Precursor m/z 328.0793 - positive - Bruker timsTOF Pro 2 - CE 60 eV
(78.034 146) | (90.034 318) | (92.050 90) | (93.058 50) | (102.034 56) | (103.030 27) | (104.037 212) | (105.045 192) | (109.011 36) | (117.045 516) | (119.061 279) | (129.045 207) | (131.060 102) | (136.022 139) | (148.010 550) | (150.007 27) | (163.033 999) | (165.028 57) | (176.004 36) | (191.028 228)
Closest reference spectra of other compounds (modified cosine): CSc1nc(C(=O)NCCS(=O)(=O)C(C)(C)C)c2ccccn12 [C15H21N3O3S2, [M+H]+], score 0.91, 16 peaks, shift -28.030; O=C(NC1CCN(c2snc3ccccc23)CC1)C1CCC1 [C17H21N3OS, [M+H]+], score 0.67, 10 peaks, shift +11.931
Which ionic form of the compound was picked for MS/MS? [M+H]+
Formula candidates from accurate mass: C21H13NOS (+0.7 ppm), C13H17N3O3S2 (+2.7 ppm), C11H19FNO5PS (+4.5 ppm); 73 CHNOPSFCl formulas within 10 ppm
What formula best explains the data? C13H17N3O3S2
Precursor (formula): C13H18N3O3S2+
Determine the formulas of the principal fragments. 191.028 C9H7N2OS+; 176.004 C8H4N2OS+; 163.033 C8H7N2S+; 148.010 C7H4N2S+; 129.045 C8H5N2+; 119.061 C7H7N2+; 117.045 C7H5N2+; 102.034 C7H4N+
How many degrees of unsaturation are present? 7
functional_groups: amide; sulfone; thioether; pyridine; imidazole
Best-matching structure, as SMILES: CCS(=O)(=O)CCNC(=O)c1nc(SC)n2ccccc12
